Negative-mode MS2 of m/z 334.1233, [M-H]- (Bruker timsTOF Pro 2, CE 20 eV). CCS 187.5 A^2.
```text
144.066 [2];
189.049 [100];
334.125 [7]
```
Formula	C16H21N3O3S
Fragments	189.049 C10H9N2S-
Rdbe	8
Name	3-(1-hydroxy-4-methoxybutan-2-yl)-1-[5-(2-methylphenyl)-1,3-thiazol-2-yl]urea
Smiles	COCCC(CO)NC(=O)Nc1ncc(-c2ccccc2C)s1
